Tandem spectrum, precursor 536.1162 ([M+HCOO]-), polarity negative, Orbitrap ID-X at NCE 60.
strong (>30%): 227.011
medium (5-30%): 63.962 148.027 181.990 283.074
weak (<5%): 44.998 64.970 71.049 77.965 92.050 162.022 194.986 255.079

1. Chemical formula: C22H25N3O6S2
2. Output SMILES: COc1ccc(N2C(=O)C(C)(C)CS2(=O)=O)cc1S(=O)(=O)NCCc1c[nH]c2ccccc12
